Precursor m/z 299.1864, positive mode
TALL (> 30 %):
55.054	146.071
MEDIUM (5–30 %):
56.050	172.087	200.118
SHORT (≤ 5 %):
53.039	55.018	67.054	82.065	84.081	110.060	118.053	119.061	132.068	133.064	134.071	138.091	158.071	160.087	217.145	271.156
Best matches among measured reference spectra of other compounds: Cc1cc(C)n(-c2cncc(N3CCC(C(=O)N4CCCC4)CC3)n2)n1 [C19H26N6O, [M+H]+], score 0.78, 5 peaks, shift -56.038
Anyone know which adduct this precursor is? [M+H]+
exact_mass_neutral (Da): 298.1794
Which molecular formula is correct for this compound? C17H22N4O
Structure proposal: O=C(NC1CCN(c2nc3ccccc3[nH]2)CC1)C1CCC1
Instrument: Orbitrap ID-X
CE: NCE 60%
